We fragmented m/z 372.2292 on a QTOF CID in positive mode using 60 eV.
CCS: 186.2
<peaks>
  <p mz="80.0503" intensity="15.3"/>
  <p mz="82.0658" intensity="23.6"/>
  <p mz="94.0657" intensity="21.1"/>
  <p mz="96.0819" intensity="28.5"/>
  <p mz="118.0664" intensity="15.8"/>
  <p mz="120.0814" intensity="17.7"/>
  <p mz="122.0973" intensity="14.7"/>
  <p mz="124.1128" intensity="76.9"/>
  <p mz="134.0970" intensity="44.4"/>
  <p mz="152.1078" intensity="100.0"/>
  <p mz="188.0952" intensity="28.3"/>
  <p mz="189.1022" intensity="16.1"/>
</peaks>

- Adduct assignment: [M+H]+
- Give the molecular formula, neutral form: C21H29N3O3
- What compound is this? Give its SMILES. COc1ccc(NC(=O)C2CCN(C3CC3)CC2)cc1N1CCCCC1=O
